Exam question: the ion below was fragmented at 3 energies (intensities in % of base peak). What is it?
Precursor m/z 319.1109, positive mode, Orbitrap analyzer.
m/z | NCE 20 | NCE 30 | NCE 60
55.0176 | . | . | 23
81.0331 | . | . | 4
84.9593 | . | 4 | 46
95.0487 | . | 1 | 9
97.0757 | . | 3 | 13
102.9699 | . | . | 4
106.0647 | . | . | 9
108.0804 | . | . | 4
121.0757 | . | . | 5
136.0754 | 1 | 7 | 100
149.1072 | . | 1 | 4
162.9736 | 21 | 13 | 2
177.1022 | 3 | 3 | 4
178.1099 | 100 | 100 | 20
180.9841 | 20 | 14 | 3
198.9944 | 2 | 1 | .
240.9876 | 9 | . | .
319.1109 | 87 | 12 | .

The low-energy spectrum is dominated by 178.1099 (C10H14N2O+), the high-energy spectrum by 136.0754 (C8H10NO+).
Determine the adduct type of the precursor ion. [M+H-H2O]+
What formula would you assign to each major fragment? 178.1099 C10H14N2O+, 136.0754 C8H10NO+, 97.0757 C5H9N2+, 55.0176 C3H3O+
Molecular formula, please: C16H20N2O4S
Translate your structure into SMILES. O=S(=O)(c1ccccc1)N1CCN(CC(O)c2ccco2)CC1
